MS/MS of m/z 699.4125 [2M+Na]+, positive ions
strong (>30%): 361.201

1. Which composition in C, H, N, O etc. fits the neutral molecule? C20H26N4O
2. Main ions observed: 361.201 C20H26N4NaO+
3. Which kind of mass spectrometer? Bruker timsTOF Pro 2
4. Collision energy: 40 eV
5. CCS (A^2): 279.1
